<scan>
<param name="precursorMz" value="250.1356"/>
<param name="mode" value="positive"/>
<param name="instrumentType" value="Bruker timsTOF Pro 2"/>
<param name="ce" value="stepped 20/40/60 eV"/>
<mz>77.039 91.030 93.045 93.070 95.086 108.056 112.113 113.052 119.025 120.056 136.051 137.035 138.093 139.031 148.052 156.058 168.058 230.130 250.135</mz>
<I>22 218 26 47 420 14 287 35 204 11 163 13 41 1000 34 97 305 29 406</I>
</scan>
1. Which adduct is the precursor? [M+H]+
2. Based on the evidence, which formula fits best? C13H16FN3O
3. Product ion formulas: 168.058 C7H7FN3O+; 156.058 C6H7FN3O+; 139.031 C6H4FN2O+; 136.051 C6H6N3O+; 119.025 C6H3N2O+; 112.113 C7H14N+; 95.086 C7H11+; 91.030 C5H3N2+
4. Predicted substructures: urea; pyridine; aryl fluoride
5. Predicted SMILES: O=C(Nc1cccnc1F)N1CC2CCCCC21
